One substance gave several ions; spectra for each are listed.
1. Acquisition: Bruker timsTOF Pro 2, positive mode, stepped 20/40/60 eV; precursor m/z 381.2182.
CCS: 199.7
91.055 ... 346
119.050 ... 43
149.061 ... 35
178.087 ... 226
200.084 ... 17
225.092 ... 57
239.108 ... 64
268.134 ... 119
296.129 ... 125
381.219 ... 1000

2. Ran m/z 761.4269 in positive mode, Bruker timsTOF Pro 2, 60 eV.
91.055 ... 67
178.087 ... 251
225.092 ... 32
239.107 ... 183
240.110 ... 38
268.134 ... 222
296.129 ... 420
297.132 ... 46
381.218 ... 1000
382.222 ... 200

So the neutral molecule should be 380.2109 from 381.2182 as [M+H]+; 380.2098 from 761.4269 as [2M+H]+.
Q: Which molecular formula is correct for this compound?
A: C23H28N2O3
Q: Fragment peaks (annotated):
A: from the [2M+H]+ precursor, 381.218 C23H29N2O3+; 296.129 C18H18NO3+; 268.134 C17H18NO2+; 178.087 C10H12NO2+; 91.055 C7H7+
Q: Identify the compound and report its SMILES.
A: CN(Cc1ccc2c(c1)OCCO2)C(=O)c1ccc(CN2CCCCC2)cc1
